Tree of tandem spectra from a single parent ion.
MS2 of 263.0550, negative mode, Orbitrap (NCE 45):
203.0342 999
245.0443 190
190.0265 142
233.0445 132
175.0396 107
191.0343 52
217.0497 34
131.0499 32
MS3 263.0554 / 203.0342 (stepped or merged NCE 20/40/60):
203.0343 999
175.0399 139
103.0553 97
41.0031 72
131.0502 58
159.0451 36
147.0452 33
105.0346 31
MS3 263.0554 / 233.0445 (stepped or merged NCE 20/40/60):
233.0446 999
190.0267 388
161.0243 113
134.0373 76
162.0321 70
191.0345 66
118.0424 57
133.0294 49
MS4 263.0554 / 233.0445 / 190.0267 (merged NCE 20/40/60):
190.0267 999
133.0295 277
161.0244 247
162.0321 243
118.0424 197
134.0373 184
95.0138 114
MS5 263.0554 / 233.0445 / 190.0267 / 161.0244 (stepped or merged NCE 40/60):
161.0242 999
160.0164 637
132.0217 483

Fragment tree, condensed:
C13H11O6-, minus C2H4O2 gives C11H7O4-
C13H11O6-, minus CH2O gives C12H9O5-, minus C2H3O gives C10H6O4-, minus CHO gives C9H5O3-
ADDUCT: [M-H]-
FORMULA: C13H12O6
CLASS: Benzopyrans / 1-benzopyrans
NP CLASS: Polyketides; Chromanes
NAME: Penialidin F
SMILES: CC1(O)Cc2oc3cc(O)c(O)cc3c(=O)c2CO1
